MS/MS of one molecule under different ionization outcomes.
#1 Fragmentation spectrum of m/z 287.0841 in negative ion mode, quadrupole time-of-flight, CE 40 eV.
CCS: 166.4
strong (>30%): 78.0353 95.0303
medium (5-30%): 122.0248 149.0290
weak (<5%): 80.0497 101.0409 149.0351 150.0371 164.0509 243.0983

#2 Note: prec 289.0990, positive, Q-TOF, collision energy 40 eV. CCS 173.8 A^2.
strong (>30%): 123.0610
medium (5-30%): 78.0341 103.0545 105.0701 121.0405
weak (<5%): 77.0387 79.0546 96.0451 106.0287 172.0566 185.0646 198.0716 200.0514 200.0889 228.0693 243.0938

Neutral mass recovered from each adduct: 288.0914 from 287.0841 as [M-H]-, 288.0917 from 289.0990 as [M+H]+.
{"formula": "C15H13FN2O3", "fragments": "from the [M+H]+ precursor, 123.0610 C8H8F+; 105.0701 C8H9+; 103.0545 C8H7+; 78.0341 C5H4N+; 77.0387 C6H5+", "smiles": "CC(NC(=O)c1ccnc(C(=O)O)c1)c1ccc(F)cc1", "name": "4-{[1-(4-fluorophenyl)ethyl]carbamoyl}pyridine-2-carboxylic acid"}
